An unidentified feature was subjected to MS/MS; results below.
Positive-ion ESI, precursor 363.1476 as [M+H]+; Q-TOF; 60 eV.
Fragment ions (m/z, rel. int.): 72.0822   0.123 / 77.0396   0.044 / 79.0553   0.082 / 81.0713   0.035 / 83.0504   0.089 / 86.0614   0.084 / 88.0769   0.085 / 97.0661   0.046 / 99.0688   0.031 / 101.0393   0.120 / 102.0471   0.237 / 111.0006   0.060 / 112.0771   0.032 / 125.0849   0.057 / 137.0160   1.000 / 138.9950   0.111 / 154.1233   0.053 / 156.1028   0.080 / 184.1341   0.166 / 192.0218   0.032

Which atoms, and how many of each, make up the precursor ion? C19H24ClN2O3+
Fingerprint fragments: 77.0396 = phenyl
Give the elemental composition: C19H23ClN2O3
functional_groups: tertiary amine, benzene ring, aryl chloride
SMILES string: Clc1cccc(-c2cnc(CN3CCOCC4(CCOCC4)C3)o2)c1
